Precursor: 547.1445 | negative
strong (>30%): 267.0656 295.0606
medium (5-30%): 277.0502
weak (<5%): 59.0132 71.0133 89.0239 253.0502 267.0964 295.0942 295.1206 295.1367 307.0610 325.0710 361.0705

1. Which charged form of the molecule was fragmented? [M-H]-
2. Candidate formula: C26H28O13
3. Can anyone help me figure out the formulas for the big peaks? 295.0606 C17H11O5-, 277.0502 C17H9O4-, 267.0656 C16H11O4-
4. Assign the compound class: Phenylpropanoids and polyketides / Isoflavonoids
5. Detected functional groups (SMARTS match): phenol; alcohol; glycoside; benzene ring
6. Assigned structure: O=c1c(-c2ccc(O)cc2)coc2c(C3OC(COC4OCC(O)C(O)C4O)C(O)C(O)C3O)c(O)ccc12
7. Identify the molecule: Puerarin 6''-O-xyloside
8. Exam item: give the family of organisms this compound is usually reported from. Fabaceae
9. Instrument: Orbitrap ID-X
10. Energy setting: NCE 45
